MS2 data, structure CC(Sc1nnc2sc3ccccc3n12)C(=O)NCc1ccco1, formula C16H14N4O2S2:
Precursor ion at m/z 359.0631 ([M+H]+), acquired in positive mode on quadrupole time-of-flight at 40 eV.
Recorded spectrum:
m/z (Th);Rel. Int.;annotation
81.034;100;C5H5O+
149.017;28;
176.032;10;
191.982;10;
192.989;9;
234.016;86;C10H8N3S2+
236.012;10;
262.011;20;C11H8N3OS2+
